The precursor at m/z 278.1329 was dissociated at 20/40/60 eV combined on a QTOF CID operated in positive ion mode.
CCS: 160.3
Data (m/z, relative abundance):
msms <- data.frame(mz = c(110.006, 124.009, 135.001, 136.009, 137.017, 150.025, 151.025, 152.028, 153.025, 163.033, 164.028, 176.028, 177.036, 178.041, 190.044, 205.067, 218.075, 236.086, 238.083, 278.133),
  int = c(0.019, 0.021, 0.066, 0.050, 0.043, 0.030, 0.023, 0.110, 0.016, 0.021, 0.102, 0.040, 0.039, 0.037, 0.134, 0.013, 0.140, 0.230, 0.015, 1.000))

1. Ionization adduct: [M+H]+
2. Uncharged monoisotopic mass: 277.1249
3. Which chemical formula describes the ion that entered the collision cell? C14H20N3OS+
4. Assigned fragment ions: 236.086 C11H14N3OS+, 218.075 C11H12N3S+, 190.044 C9H8N3S+, 164.028 C7H6N3S+, 152.028 C6H6N3S+, 137.017 C6H5N2S+, 136.009 C6H4N2S+, 135.001 C6H3N2S+
5. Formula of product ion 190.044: C9H8N3S+
6. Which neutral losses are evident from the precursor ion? C3H6 (propene) to 236.086
7. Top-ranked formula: C14H19N3OS
8. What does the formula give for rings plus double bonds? 7
9. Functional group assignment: aniline nitrogen, piperidine, thiophene, pyrimidine
10. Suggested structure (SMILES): CC(C)OC1CCCN(c2ncnc3sccc23)C1
